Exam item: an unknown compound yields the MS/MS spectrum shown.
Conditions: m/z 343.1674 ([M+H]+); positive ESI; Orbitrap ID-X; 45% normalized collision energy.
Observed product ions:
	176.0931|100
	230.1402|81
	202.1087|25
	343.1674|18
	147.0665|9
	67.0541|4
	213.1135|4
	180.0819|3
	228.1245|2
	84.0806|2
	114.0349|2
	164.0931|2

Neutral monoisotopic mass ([M+H]+): 343.1674 - 1.0073 = 342.1601 Da
Formula: C17H19FN6O, -0.9 ppm, RDBE 11 (one of 30 candidates at 5 ppm).
What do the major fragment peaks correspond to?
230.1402 C12H16N5+, loss of C5H4FNO
213.1135 C12H13N4+, loss of C5H7FN2O
202.1087 C10H12N5+, loss of C7H8FNO
176.0931 C8H10N5+, loss of C9H10FNO
147.0665 C7H7N4+, loss of C10H13FN2O
67.0541 C5H7+, loss of C12H13FN6O
Annotated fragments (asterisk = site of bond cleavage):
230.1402 *CC1CCN(c2nc(C)nc3c2cnn3C)C1
147.0665 *c1nc(C)nc2c1cnn2C
Our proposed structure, c1nn(C)c2nc(C)nc(N3CCC(COc4ccc(F)cn4)C3)c12, matches the formula C17H19FN6O.
